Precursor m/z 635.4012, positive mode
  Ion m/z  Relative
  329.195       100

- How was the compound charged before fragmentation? [2M+Na]+
- Suggest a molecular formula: C16H26N4O2
- Which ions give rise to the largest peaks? 329.195 C16H26N4NaO2+
- DBE: 6
- MS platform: Bruker timsTOF Pro 2
- CE: 40 eV
- Collision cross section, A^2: 274.5
